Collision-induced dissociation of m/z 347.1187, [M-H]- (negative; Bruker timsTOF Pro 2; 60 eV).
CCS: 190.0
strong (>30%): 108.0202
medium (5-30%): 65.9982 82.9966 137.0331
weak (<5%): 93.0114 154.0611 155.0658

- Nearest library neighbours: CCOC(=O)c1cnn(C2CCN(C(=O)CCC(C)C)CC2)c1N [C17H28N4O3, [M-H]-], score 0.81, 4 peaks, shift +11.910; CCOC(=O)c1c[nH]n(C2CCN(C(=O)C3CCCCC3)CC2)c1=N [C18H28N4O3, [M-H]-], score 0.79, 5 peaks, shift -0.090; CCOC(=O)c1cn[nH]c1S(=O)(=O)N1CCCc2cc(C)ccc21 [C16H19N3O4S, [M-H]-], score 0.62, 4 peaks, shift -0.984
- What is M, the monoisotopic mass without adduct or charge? 348.1256
- Empirical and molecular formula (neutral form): C16H20N4O3S
- Assigned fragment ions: 154.0611 C6H8N3O2-; 108.0202 C4H2N3O-; 82.9966 C4H3S-
- Substructures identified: ester, amide, piperidine, thiophene, pyrazole
- In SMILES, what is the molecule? CCOC(=O)c1c[nH]n(C2CCN(C(=O)c3cccs3)CC2)c1=N
